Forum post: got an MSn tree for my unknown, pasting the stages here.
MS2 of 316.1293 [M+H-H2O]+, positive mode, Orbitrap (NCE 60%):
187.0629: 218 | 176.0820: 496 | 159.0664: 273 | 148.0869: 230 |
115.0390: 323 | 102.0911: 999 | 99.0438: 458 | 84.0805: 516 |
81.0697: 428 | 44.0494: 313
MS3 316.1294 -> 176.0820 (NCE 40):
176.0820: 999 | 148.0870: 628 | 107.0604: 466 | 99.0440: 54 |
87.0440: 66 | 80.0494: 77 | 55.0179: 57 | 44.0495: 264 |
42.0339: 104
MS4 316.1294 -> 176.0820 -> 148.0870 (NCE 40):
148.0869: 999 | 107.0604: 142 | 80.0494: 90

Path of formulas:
C16H18N3O4+ -(C7H8O3)-> C9H10N3O+ -(CO)-> C8H10N3+
FORMULA	C16H19N3O5
CLASS	Pyrimidines and pyrimidine derivatives
SMILES	COC1=Cc2c(nc3n(c2=O)C(C)C(=O)NC3(O)C(C)C)OC=C1
